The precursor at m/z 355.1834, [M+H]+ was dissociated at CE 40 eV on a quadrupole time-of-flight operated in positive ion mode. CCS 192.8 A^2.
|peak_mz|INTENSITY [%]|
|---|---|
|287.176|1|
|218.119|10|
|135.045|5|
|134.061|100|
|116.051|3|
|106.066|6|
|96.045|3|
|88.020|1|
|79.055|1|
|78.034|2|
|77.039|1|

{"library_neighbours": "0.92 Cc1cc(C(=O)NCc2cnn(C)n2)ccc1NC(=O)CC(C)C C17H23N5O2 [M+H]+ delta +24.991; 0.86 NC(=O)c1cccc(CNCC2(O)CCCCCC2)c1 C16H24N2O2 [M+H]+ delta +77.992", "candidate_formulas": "C20H28ClFO2 (-0.2 ppm), C18H24F2N2O3 (+1.8 ppm), C18H27FN2O2S (-4.5 ppm); 50 CHNOPSFCl formulas within 10 ppm", "formula": "C18H24F2N2O3", "precursor_ion": "C18H25F2N2O3+", "name": "N-{4-[(3S)-3-(difluoromethoxy)pyrrolidine-1-carbonyl]-2-methylphenyl}-3-methylbutanamide", "smiles": "Cc1cc(C(=O)N2CCC(OC(F)F)C2)ccc1NC(=O)CC(C)C"}
